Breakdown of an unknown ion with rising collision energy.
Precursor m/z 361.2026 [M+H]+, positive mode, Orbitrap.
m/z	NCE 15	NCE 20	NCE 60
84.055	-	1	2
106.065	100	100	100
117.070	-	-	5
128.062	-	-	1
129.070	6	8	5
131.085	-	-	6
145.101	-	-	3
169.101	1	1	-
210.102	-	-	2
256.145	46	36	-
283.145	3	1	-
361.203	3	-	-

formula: C22H24N4O
smiles: Cc1ccccc1C1(C(=O)Nc2ccn(CCc3ccncc3)n2)CCC1
